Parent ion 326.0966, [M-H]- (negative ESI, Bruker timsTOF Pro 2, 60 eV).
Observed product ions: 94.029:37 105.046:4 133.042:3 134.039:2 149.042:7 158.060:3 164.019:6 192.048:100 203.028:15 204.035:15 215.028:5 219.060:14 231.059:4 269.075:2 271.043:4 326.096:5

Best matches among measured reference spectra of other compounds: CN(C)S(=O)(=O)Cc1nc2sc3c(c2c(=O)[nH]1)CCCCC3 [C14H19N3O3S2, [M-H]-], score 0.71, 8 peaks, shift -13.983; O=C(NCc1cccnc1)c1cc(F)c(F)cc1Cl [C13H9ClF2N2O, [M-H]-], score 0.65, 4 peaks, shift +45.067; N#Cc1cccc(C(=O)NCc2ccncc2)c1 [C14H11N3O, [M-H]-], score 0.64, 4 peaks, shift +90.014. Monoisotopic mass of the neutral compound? 327.1041. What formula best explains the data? C17H17N3O2S. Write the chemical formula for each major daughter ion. 271.043 C13H9N3O2S-, 231.059 C12H11N2OS-, 219.060 C11H11N2OS-, 204.035 C10H8N2OS-, 203.028 C10H7N2OS-, 94.029 C5H4NO-. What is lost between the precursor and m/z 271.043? C4H7. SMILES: O=c1[nH]c(Cn2ccccc2=O)nc2sc3c(c12)CCCCC3.
